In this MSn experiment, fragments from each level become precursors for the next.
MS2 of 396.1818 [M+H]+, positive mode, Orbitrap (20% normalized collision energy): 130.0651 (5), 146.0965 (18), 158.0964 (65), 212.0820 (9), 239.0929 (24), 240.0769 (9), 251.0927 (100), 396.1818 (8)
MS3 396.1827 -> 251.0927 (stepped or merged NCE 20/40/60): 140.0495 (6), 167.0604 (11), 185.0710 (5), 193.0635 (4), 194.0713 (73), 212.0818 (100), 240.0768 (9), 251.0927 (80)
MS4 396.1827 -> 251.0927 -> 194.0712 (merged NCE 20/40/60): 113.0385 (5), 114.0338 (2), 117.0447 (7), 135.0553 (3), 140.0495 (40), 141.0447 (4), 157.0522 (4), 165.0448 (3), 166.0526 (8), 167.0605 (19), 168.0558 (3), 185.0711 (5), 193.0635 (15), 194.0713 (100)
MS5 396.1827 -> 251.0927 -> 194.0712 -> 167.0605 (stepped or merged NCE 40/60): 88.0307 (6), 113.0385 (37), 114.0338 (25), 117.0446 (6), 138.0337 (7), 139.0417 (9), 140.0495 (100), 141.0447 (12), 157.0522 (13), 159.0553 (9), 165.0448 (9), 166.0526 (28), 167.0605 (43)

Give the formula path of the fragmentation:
C24H22N5O+ -(C10H11N)-> C14H11N4O+ -(C2H3NO)-> C12H8N3+ -(CHN)-> C11H7N2+
FORMULA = C24H21N5O
SMILES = O=C(c1cc(-c2cnc3[nH]ccc3c2)ccn1)N1CC2(CCC2)C1c1cccnc1
